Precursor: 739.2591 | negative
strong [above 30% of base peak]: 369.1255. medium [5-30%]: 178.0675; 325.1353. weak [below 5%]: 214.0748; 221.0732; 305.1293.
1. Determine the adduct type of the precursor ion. [2M-H]-
2. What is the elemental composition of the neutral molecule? C20H19FN2O4
3. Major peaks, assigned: 369.1255 C20H18FN2O4-, 325.1353 C19H18FN2O2-, 178.0675 C10H9FNO-
4. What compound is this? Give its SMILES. O=C(NC(Cc1ccccc1)C(=O)O)c1cc(N2CCCC2=O)ccc1F
5. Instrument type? Bruker timsTOF Pro 2
6. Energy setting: 40 eV
7. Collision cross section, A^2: 255.2
